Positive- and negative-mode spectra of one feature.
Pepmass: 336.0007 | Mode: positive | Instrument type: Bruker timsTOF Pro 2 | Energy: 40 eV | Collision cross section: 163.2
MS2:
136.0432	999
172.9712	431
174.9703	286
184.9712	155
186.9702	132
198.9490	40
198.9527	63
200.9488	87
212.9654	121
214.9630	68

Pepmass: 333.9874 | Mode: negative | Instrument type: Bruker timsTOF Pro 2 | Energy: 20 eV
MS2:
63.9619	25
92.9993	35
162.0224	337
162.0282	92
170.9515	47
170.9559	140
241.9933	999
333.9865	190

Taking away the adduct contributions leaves 334.9934 from 336.0007 as [M+H]+; 334.9947 from 333.9874 as [M-H]-.
Formula: C10H14BrN3O3S
Fragments: from the [M+H]+ precursor, 212.9654 C7H6BrN2O+; 198.9490 C6H4BrN2O+; 184.9712 C6H6BrN2+; 172.9712 C5H6BrN2+; 136.0432 C4H10NO2S+
Smiles: CCS(=O)(=O)N(C)CC(=O)Nc1ccc(Br)cn1
